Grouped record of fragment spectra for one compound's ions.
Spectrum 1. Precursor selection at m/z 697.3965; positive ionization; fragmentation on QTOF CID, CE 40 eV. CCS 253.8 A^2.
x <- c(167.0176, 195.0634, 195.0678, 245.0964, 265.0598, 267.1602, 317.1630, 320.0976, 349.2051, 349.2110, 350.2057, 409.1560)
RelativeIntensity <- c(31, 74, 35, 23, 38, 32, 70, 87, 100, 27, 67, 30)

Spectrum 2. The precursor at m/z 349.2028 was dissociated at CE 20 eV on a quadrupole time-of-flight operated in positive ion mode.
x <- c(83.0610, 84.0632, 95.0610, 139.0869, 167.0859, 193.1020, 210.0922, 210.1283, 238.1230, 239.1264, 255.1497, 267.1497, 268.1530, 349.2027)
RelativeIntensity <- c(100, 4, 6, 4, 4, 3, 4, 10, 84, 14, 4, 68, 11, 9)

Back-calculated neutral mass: 348.1946 from 697.3965 as [2M+H]+, 348.1955 from 349.2028 as [M+H]+.
Proposed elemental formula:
C21H24N4O
Base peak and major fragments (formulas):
from the [M+H]+ precursor, 267.1497 C17H19N2O+, 238.1230 C16H16NO+, 210.1283 C15H16N+, 95.0610 C5H7N2+, 83.0610 C4H7N2+
Suggested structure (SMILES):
C1CC(c2cccc3ccccc23)CCN1C(=O)NCc1c[nH]nc1C
